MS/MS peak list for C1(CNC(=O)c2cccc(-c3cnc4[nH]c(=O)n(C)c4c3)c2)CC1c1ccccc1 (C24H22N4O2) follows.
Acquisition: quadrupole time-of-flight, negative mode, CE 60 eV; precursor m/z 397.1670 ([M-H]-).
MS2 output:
Peak  Peak m/z  Abund  Ion
1  223.0757  100
2  279.0900  22  C15H11N4O2-
3  208.0522  19  C12H6N3O-
4  207.0442  12
5  234.0580  7
6  279.0753  6
7  237.0894  4
8  221.0595  4
CCS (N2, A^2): 211.4
